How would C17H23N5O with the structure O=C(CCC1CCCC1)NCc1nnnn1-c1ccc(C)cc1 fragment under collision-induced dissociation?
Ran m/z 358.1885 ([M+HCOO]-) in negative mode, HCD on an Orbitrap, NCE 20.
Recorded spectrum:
Peak;mz;Int. [%];annotation
1;44.998;100;
2;312.183;50;C17H22N5O-
3;42.009;7;
4;131.061;3;
